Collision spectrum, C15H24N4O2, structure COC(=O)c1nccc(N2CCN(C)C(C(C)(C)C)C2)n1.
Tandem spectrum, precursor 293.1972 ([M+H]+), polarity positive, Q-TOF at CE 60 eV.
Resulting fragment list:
m/z;norm. int. %
93.045;61
94.042;55
106.041;33
120.056;100
134.072;29
136.088;59
163.099;36
232.108;30
CCS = 168.8
